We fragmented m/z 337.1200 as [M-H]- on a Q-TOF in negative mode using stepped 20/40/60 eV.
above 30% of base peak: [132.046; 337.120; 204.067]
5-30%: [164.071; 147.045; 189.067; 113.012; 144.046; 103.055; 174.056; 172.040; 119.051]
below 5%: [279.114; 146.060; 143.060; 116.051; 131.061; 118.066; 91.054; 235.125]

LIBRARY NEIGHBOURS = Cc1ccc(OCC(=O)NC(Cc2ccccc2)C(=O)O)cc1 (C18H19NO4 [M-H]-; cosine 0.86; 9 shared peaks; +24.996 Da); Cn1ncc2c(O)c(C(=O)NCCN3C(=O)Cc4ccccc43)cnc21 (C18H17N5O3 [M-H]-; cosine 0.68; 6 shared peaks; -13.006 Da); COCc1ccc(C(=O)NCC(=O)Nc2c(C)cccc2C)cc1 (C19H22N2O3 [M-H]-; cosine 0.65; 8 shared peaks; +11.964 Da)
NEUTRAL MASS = 338.1267
FORMULA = C19H18N2O4
SMILES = N#CCc1ccc(OCC(=O)NC(Cc2ccccc2)C(=O)O)cc1
NAME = 2-{2-[4-(cyanomethyl)phenoxy]acetamido}-3-phenylpropanoic acid
